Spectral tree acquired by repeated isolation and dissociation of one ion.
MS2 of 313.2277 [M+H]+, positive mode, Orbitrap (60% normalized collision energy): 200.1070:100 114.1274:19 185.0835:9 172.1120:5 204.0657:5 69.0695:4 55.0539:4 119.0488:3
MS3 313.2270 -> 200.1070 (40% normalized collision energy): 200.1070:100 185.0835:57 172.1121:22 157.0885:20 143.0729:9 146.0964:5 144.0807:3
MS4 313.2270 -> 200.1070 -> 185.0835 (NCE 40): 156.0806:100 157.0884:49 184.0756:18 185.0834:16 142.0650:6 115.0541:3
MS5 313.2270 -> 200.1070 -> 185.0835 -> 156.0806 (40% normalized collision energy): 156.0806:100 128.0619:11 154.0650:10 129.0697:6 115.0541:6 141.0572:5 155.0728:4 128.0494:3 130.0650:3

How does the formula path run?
C20H29N2O+ -(C7H15N)-> C13H14NO+ -(CH3)-> C12H11NO+ -(CHO)-> C11H10N+
FORMULA: C20H28N2O
SMILES: CCc1ccc2[nH]c(C)c(CN3CCCCC3CC)c(=O)c2c1
